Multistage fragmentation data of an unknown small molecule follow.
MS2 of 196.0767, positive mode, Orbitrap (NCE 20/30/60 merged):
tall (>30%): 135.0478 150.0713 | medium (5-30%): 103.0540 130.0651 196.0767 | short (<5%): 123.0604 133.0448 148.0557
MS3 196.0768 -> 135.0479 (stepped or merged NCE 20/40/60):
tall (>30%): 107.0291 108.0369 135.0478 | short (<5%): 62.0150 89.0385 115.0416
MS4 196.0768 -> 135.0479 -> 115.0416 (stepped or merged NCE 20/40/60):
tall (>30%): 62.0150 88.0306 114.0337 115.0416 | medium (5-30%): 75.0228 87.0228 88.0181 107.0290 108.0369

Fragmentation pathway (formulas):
C10H11FNO2+ -(C2H5O2)-> C8H6FN+ -(FH)-> C8H5N+
ADDUCT	[M+H]+
FORMULA	C10H10FNO2
SMILES	O=C(O)C1CCNc2cc(F)ccc21
